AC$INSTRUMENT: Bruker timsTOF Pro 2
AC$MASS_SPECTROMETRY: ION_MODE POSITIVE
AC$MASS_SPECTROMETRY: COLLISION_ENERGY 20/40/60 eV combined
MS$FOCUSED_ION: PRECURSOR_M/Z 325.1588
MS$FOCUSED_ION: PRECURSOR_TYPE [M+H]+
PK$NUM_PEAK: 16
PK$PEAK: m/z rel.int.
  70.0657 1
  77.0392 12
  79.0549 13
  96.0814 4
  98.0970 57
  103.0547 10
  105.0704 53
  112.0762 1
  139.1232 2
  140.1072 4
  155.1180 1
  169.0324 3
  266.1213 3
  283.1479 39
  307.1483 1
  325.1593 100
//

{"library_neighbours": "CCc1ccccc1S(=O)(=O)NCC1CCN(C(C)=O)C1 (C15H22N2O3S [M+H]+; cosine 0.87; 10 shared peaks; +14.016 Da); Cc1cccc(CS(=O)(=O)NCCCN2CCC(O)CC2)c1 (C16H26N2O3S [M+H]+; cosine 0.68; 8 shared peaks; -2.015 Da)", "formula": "C16H24N2O3S", "precursor_ion": "C16H25N2O3S+", "fragments": "283.1479 C14H23N2O2S+; 105.0704 C8H9+; 98.0970 C6H12N+", "neutral_losses": "C2H2O (ketene) to 283.1479", "diagnostic_ions": "77.0392 = phenyl", "smiles": "CC(=O)N1CCC(CNS(=O)(=O)c2cc(C)ccc2C)CC1"}
